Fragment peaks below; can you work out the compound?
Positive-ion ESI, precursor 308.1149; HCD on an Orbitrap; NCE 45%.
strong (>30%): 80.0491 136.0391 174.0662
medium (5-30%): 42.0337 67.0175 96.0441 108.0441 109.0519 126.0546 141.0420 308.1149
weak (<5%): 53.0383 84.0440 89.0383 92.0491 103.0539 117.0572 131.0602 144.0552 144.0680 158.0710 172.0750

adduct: [M+H]+
neutral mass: 307.1069
precursor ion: C16H14N5O2+
fragments: 131.0602 C8H7N2+; 108.0441 C6H6NO+; 96.0441 C5H6NO+; 92.0491 C6H6N+; 80.0491 C5H6N+
formula: C16H13N5O2
groups: benzene ring; pyridine; pyrazole
smiles: c1cccc2nn(C)c(-c3noc(-c4ccn(C)c(=O)c4)n3)c12
